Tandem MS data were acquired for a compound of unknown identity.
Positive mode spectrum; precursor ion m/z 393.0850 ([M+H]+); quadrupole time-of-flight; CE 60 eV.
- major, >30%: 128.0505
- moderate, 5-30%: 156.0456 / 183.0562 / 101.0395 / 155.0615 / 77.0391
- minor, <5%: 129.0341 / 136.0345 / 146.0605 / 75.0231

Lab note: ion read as [M+H]+, so M = 393.0850 - 1.0073 = 392.0777 Da.
formula_candidates=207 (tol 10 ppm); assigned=C20H16N4OS2; error=+3.0 ppm; rdbe=15
The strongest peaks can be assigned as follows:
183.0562 C11H7N2O+, loss of C9H10N2S2
155.0615 C10H7N2+, loss of C10H10N2OS2
77.0391 C6H5+, loss of C14H12N4OS2; phenyl
The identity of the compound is Cc1ccc(-c2nc(NC(=O)c3ccccc3-c3cncnc3)sc2C)s1, formula C20H16N4OS2.
